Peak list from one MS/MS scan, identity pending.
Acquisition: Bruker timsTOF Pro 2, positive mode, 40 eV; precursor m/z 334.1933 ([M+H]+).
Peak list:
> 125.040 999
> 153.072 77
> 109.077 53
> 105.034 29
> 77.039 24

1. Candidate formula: C18H24FN3O2
2. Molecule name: (2R,3S)-2-(1,5-dimethyl-1H-pyrazol-4-yl)-N-[(4-ethoxy-3-fluorophenyl)methyl]oxolan-3-amine
3. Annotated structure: CCOc1ccc(CNC2CCOC2c2cnn(C)c2C)cc1F
